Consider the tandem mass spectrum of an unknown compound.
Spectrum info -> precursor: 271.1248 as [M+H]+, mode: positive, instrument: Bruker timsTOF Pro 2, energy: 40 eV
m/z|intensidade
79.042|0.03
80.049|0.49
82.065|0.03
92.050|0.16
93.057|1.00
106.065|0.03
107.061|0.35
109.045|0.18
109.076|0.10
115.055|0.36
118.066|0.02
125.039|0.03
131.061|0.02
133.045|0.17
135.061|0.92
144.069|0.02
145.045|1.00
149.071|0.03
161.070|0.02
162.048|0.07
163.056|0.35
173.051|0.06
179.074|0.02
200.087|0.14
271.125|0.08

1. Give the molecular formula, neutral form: C16H15FN2O
2. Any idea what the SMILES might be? O=C(NCc1ccncc1)C1CC1c1ccccc1F
